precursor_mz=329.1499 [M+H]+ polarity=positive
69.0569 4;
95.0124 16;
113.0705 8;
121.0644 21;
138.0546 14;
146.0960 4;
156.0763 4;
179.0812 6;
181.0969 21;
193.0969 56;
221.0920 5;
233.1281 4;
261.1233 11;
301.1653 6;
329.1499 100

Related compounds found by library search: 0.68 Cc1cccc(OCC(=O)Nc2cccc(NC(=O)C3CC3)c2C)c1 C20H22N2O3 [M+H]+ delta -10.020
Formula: C18H20N2O4
Suggested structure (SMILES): c1ccc(C)c(OCC(=O)N2CCN(C(=O)c3ccco3)CC2)c1
Instrument: Orbitrap ID-X
CE: NCE 20%
